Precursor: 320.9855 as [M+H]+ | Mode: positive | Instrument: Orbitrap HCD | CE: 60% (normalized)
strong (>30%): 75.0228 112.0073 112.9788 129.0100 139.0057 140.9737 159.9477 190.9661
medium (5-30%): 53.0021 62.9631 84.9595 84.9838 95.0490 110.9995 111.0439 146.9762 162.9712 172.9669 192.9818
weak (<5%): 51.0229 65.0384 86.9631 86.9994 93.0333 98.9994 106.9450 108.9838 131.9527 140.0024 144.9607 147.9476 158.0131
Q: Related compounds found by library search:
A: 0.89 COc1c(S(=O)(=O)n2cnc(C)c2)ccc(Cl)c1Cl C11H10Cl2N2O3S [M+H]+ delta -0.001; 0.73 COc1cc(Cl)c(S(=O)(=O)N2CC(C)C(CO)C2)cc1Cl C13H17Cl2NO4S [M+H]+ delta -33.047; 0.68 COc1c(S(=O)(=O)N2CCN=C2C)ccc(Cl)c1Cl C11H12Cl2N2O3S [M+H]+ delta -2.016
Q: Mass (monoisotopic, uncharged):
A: 319.9789
Q: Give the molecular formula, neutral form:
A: C11H10Cl2N2O3S
Q: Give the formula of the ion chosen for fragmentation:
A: C11H11Cl2N2O3S+
Q: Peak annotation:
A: 159.9477 C6H2Cl2O+, 146.9762 C6H5Cl2+, 110.9995 C6H4Cl+
Q: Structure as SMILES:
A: S(=O)(=O)(c1cc(Cl)c(OC)cc1Cl)n1ccc(C)n1
